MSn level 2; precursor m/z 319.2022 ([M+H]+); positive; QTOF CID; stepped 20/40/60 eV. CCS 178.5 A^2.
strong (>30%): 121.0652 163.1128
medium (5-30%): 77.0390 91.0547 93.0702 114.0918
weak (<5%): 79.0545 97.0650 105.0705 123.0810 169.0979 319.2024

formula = C18H26N2O3
name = 1-{[4-methyl-2-(propan-2-yloxy)phenyl]methyl}-3-{7-oxabicyclo[2.2.1]heptan-2-yl}urea
smiles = Cc1ccc(CNC(=O)NC2CC3CCC2O3)c(OC(C)C)c1
